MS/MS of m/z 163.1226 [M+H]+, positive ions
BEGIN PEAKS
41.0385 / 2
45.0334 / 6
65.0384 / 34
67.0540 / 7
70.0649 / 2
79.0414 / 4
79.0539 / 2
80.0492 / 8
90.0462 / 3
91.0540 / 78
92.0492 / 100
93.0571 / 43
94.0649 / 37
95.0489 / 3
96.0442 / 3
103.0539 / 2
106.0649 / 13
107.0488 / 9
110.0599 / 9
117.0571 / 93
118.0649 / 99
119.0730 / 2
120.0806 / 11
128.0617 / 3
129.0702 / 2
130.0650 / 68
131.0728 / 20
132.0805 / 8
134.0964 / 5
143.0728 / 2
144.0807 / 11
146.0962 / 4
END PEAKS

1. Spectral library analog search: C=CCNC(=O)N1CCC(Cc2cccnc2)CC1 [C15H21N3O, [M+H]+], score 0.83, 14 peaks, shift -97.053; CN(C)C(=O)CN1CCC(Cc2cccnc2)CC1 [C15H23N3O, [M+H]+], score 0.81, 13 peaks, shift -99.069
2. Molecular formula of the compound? C10H14N2
3. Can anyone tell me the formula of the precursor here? C10H15N2+
4. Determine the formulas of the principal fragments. 130.0650 C9H8N+; 118.0649 C8H8N+; 117.0571 C8H7N+; 94.0649 C6H8N+; 93.0571 C6H7N+; 92.0492 C6H6N+; 91.0540 C7H7+; 65.0384 C5H5+
5. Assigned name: 3-(piperidin-2-yl)pyridine
6. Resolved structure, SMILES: C1CCCC(c2cccnc2)N1
7. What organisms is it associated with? Nicotiana glauca, Anabasis aphylla, among others
8. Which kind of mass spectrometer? Orbitrap ID-X
9. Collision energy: NCE 60%
